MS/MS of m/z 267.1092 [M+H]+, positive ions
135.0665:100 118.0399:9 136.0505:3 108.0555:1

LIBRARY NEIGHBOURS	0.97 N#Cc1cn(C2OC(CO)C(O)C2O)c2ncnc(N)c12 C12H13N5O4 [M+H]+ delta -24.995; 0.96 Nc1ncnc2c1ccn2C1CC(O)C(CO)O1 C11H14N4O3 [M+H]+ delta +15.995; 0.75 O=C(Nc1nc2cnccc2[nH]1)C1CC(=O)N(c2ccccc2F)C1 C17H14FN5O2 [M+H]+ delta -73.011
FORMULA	C11H14N4O4
FRAGMENTS	135.0665 C6H7N4+; 118.0399 C6H4N3+
SMILES	Nc1ncnc2c1ccn2C1OC(CO)C(O)C1O
NAME	tubercidin
REPORTED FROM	Streptomyces tubercidicus, Plectonema radiosum, Hassallia byssoidea, among others
INSTRUMENT	Orbitrap ID-X
COLLISION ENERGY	NCE 60%
